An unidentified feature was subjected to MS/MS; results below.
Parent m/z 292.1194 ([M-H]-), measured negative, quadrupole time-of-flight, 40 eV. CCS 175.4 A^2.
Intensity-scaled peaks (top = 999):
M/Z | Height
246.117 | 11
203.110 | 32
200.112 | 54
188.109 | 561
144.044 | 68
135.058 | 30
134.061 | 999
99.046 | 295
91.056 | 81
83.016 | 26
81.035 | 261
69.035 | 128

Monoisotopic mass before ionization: 293.1263. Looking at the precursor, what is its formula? C15H18NO5-. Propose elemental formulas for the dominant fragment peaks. 188.109 C12H14NO-, 144.044 C9H6NO-, 134.061 C8H8NO-, 99.046 C5H7O2-, 91.056 C7H7-, 81.035 C5H5O-, 69.035 C4H5O-. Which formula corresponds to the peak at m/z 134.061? C8H8NO-. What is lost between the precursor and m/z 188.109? C3H4O4. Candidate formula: C15H19NO5. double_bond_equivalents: 7. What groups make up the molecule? carboxylic acid; amide; alcohol; benzene ring. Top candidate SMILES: C(O)C1(CNC(=O)c2cccc(C(=O)O)c2C)CCOC1. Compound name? 3-({[3-(hydroxymethyl)oxolan-3-yl]methyl}carbamoyl)-2-methylbenzoic acid.
